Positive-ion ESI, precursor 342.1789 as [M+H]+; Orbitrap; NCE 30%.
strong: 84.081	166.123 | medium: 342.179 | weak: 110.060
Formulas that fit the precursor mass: C17H22F3N3O (+0.4 ppm), C14H32ClN3S2 (-2.9 ppm), C14H23F4N3O2 (-3.0 ppm), C10H19F4N9 (+4.9 ppm), C16H27ClF3NO (-5.0 ppm); 23 CHNOPSFCl formulas within 5 ppm
Molecular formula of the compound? C17H22F3N3O
Fragmentation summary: 166.123 C10H16NO+; 110.060 C6H8NO+; 84.081 C5H10N+
Assign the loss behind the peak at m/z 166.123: C7H7F3N2
Structure, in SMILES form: CN(c1ncccc1C(F)(F)F)C1CCCN(C(=O)CC2CC2)C1
